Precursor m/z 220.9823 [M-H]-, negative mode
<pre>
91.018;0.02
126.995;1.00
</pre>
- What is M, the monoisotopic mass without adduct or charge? 221.9895
- Which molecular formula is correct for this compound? C8H5ClF2O3
- Label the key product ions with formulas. 126.995 C6H4ClO-
- In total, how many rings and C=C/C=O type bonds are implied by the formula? 5
- Which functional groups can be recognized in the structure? carboxylic acid; benzene ring; aryl chloride
- Name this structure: 5-chloro-2-(difluoromethoxy)benzoic acid
- Give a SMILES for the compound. OC(=O)c1cc(Cl)ccc1OC(F)F
- MS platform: Orbitrap ID-X
- Energy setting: NCE 60%
